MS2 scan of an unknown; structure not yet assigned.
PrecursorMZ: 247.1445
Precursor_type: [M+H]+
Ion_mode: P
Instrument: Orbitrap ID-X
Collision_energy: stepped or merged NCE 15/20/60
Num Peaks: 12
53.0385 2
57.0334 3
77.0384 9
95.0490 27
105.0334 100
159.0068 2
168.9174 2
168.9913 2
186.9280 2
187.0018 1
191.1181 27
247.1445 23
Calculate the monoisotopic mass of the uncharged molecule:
246.1368
Annotate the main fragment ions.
191.1181 C11H15N2O+; 105.0334 C7H5O+; 95.0490 C6H7O+; 77.0384 C6H5+; 57.0334 C3H5O+
Identify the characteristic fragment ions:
105.0334 = benzoyl, 77.0384 = phenyl
Formula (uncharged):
C14H18N2O2
What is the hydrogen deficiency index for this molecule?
7
Functional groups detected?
amide, benzene ring, piperazine
Structural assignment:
CCC(=O)N1CCN(C(=O)c2ccccc2)CC1
Q: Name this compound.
Sunifiram
